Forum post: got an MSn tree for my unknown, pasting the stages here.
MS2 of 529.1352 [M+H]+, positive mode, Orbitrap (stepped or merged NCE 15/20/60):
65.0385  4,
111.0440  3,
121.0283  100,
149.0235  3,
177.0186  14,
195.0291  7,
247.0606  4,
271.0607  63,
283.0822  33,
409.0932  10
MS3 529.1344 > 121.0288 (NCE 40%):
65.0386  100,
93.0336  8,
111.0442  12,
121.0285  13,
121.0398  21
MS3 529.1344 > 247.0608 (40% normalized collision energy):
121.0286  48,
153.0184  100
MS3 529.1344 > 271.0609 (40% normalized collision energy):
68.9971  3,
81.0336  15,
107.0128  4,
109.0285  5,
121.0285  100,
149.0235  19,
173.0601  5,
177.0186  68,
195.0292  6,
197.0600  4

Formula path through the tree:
C26H25O12+ -(C19H20O10)-> C7H5O2+
C26H25O12+ -(C13H14O7)-> C13H11O5+
C26H25O12+ -(C11H14O7)-> C15H11O5+
1. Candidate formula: C26H24O12
2. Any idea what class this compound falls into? Organooxygen compounds / Carbohydrates and carbohydrate conjugates
3. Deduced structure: C1(c2c(O)cc(O)c(C(=O)c3ccc(O)cc3)c2O)OC(CO)C(O)C(O)C1OC(=O)c1ccc(O)cc1
4. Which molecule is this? 3-[2-O-(4-Hydroxybenzoyl)-beta-D-glucopyranosyl]-2,4,4',6-tetrahydroxybenzophenone
